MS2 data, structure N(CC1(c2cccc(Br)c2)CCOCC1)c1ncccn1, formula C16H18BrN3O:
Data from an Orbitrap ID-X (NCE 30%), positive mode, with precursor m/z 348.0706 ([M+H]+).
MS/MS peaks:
Mass|relative abundance|label
96.0555|100|C4H6N3+
156.0932|48|C12H12+
168.9647|47|C7H6Br+
348.0701|22|C16H19BrN3O+
128.0619|16|
206.9803|15|C10H8Br+
235.0117|13|C12H12Br+
130.0776|11|C10H10+
144.0932|10|C11H12+
108.0555|8|C5H6N3+
208.9960|8|C10H10Br+
223.0117|6|C11H12Br+
